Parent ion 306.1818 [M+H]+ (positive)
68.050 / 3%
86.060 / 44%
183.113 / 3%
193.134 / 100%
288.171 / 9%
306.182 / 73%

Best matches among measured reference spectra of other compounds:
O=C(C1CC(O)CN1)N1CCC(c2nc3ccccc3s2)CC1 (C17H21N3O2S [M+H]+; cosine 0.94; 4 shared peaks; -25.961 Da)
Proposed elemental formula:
C16H23N3O3
Peak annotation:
288.171 C16H22N3O2+; 193.134 C11H17N2O+; 183.113 C9H15N2O2+; 86.060 C4H8NO+
SMILES:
COc1ccccc1N1CCN(C(=O)C2CC(O)CN2)CC1
Which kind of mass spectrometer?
Bruker timsTOF Pro 2
Energy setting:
20 eV
Collision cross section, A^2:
177.8
